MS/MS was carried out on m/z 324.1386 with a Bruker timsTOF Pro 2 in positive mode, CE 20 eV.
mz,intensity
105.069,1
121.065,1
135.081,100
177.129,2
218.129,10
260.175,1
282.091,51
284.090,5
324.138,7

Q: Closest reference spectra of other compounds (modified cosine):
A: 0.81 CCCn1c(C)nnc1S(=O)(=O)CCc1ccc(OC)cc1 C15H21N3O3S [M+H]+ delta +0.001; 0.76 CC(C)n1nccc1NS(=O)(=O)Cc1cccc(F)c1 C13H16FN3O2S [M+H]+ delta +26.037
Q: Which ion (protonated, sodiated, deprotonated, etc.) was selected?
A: [M+H]+
Q: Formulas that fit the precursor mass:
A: C15H21N3O3S (+3.0 ppm), C7H17F4N7O3 (-4.9 ppm), C16H22NO4P (+8.3 ppm), C12H22F5NOS (-9.0 ppm), C20H21NOS (-9.5 ppm); 42 CHNOPSFCl formulas within 10 ppm
Q: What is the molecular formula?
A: C15H21N3O3S
Q: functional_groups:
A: sulfone; methoxy; benzene ring
Q: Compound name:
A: 3-[2-(4-methoxyphenyl)ethanesulfonyl]-5-methyl-4-(propan-2-yl)-4H-1,2,4-triazole
Q: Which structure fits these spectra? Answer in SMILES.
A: COc1ccc(CCS(=O)(=O)c2nnc(C)n2C(C)C)cc1
